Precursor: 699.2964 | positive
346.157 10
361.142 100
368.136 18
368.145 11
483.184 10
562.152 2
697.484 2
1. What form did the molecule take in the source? [2M+Na]+
2. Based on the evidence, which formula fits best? C19H19FN4O
3. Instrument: Bruker timsTOF Pro 2
4. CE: 20 eV
5. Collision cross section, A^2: 255.1
